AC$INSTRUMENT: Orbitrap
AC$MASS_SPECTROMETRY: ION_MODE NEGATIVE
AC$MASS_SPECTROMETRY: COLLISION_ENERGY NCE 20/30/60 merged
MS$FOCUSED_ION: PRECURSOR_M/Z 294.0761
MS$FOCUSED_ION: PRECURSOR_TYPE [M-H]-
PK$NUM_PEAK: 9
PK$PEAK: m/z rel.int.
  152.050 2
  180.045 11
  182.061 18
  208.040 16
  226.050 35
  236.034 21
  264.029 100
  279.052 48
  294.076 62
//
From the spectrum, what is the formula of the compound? C17H13NO4
Suggested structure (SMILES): COc1c(OC)c(O)c2c3c(cc4ccccc42)NC(=O)c13
Known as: Piperolactam D
